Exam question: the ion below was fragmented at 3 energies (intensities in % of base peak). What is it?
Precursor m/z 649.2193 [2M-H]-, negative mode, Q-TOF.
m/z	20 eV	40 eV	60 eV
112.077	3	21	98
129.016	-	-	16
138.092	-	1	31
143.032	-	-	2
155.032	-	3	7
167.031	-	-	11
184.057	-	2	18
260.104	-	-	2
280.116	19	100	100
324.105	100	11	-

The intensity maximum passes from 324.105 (C16H16F2NO4-) at low energy to 280.116 (C15H16F2NO2-) at high energy.
{"formula": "C16H17F2NO4", "smiles": "O=C(O)C1(C(=O)NC2COc3c(F)cc(F)cc3C2)CCCC1"}
